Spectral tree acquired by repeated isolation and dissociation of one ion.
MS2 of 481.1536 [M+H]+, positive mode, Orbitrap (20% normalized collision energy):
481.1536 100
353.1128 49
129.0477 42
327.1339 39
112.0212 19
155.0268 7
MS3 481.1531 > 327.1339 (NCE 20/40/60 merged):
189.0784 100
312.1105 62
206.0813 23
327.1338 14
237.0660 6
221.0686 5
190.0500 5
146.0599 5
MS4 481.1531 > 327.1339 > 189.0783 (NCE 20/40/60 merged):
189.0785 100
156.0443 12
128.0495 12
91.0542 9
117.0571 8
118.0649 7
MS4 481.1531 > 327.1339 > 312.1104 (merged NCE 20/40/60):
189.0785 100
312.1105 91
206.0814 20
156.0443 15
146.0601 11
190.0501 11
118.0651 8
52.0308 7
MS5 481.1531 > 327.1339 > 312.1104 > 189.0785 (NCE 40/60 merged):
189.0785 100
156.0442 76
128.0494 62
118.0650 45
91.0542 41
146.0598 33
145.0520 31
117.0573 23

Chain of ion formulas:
C24H25N4O5S+ -(C6H6N2OS)-> C18H19N2O4+ -(C7H8NO2)-> C11H11NO2+
C24H25N4O5S+ -(C6H6N2OS)-> C18H19N2O4+ -(CH3)-> C17H16N2O4+ -(C6H5NO2)-> C11H11NO2+
1. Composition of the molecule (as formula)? C24H24N4O5S
2. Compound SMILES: COc1cc(Oc2ccnc3cc(OC)c(OC)cc23)ccc1NC(=O)NC(C)c1nccs1
